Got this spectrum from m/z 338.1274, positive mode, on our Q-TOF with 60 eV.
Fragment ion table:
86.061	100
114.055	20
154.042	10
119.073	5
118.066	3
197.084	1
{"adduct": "[M+H]+", "neutral_mass": "337.1193", "fragments": "154.042 C8H9ClN+; 114.055 C5H8NO2+; 86.061 C4H8NO+", "formula": "C16H20ClN3O3", "smiles": "O=C(CN1CCOCC1=O)N1CCN(c2cccc(Cl)c2)CC1", "name": "4-{2-[4-(3-chlorophenyl)piperazin-1-yl]-2-oxoethyl}morpholin-3-one"}
